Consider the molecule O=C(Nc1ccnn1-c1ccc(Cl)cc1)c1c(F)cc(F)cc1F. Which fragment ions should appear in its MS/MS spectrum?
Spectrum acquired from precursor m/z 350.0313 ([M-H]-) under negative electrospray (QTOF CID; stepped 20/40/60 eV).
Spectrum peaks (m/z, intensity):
# peak_mz;Abund;ion
131.012;100;C6H2F3-
111.005;70;C6HF2-
350.031;30;C16H8ClF3N3O-
90.999;7;C6F-
Ion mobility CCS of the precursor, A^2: 173.4
